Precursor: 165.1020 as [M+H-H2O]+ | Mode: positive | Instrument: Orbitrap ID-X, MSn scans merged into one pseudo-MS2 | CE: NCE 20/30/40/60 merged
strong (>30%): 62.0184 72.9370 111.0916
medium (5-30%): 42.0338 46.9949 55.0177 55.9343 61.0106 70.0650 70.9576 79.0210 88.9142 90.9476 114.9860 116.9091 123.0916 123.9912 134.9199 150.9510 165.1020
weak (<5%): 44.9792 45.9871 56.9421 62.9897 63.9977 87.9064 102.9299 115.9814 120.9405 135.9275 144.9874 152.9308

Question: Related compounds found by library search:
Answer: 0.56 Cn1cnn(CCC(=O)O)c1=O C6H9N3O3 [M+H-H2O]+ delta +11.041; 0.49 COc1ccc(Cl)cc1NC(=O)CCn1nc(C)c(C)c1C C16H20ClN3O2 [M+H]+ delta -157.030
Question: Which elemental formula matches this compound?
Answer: C9H14N2O2
Question: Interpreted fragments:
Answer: 123.0916 C7H11N2+, 111.0916 C6H11N2+, 55.0177 C3H3O+
Question: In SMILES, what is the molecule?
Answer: Cc1nn(CCC(=O)O)c(C)c1C
